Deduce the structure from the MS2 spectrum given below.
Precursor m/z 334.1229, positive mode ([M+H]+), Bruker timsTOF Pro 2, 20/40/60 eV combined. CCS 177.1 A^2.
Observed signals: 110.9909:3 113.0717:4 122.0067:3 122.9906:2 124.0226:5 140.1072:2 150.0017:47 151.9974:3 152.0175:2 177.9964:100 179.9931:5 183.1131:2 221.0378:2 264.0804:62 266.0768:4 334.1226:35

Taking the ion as [M+H]+, the neutral mass is 334.1229 - 1.0073 = 333.1156 Da.
Filtering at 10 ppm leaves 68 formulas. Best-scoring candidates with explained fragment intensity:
C16H19N3O3S +2.7 ppm, 94%
C11H20ClN7OS +5.3 ppm, 95%
C10H20N7O2PS +5.8 ppm, 95%
Rather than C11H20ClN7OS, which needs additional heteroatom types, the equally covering C16H19N3O3S is selected (+2.7 ppm, RDBE 9).
Assigned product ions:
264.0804 C12H14N3O2S+, loss of C4H6O
177.9964 C8H4NO2S+, loss of C8H16N2O
150.0017 C7H4NOS+, loss of C9H16N2O2
124.0226 C6H6NS+, loss of C10H14N2O3
122.0067 C6H4NS+, loss of C10H16N2O3
113.0717 C5H9N2O+, loss of C11H11NO2S
Parts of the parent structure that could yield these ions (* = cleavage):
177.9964 *C(=O)c1cnc(-c2ccco2)s1
150.0017 *c1cnc(-c2ccco2)s1
Hence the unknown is CC(C)C(=O)N1CCN(C(=O)c2cnc(-c3ccco3)s2)CC1, corresponding to C16H19N3O3S.
